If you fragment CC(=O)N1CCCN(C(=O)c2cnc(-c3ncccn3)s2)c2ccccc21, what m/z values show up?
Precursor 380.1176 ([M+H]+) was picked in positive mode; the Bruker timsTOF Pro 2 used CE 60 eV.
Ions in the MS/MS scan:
peak_mz: 119.061 147.056 162.013 190.008
Relative intensity: 87 38 999 131
label: [C7H7N2+] [C8H7N2O+] [C7H4N3S+] [C8H4N3OS+]
Ion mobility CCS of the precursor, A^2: 185.1
